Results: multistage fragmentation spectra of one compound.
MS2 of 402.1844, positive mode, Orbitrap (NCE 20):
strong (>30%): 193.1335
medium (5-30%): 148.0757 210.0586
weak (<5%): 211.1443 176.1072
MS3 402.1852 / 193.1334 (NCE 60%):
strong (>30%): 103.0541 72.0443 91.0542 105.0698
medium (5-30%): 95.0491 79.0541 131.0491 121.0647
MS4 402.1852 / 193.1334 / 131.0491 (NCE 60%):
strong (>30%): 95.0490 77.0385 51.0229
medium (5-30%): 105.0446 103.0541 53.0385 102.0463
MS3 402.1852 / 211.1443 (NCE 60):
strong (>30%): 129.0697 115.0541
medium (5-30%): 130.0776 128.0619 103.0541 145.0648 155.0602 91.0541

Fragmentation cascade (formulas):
C21H28N3O3S+, minus C10H11NO2S gives C11H17N2O+, minus C2H10N2 gives C9H7O+
Question: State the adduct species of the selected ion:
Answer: [M+H]+
Question: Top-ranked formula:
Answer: C21H27N3O3S
Question: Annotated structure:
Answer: CN(C)C(=O)c1cccc(CCNC2CCCc3ccc(S(N)(=O)=O)cc32)c1
